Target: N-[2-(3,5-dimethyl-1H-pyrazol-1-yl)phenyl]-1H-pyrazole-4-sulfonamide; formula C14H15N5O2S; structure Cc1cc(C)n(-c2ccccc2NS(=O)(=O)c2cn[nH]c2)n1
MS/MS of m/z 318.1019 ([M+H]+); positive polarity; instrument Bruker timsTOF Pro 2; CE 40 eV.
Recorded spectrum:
strong (>30%): 145.0763 172.0874 [C10H10N3+] 187.1106
medium (5-30%): 131.0606 133.0761 169.0765 [C11H9N2+] 171.0916 [C11H11N2+] 186.1027 [C11H12N3+]
Collision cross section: 167.3
